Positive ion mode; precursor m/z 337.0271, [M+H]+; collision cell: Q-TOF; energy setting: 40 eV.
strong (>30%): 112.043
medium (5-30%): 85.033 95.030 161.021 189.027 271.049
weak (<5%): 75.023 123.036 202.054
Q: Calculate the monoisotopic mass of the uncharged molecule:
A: 336.0192
Q: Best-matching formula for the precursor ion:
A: C12H9F4N2O3S+
Q: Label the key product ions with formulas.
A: 161.021 C7H4F3O+; 112.043 C5H5FN2+
Q: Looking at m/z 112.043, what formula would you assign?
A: C5H5FN2+
Q: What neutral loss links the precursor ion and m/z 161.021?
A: C5H5FN2O2S
Q: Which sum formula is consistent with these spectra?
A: C12H8F4N2O3S
Q: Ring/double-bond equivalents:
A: 8
Q: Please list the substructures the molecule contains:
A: aniline nitrogen; sulfonamide; benzene ring; pyridine; trifluoromethyl; aryl fluoride
Q: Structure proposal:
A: O=S(=O)(Nc1ncccc1F)c1cccc(OC(F)(F)F)c1
